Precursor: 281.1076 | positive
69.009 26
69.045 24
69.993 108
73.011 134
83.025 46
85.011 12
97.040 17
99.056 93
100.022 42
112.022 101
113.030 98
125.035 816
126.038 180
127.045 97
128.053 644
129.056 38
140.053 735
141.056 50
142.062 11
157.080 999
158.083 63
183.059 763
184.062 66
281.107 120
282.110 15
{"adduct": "[M+H]+", "formula": "C12H16N4O2S", "precursor_ion": "C12H17N4O2S+", "fragments": "183.059 C8H11N2OS+, 157.080 C7H13N2S+, 140.053 C7H10NS+, 128.053 C6H10NS+, 127.045 C6H9NS+, 125.035 C5H5N2O2+, 113.030 C5H7NS+, 112.022 C5H6NS+", "smiles": "c1(C)cc(NC(=O)NCC(C)c2ncc(C)s2)no1", "instrument": "Bruker timsTOF Pro 2", "collision_energy": "stepped 20/40/60 eV", "ccs": "163.8"}
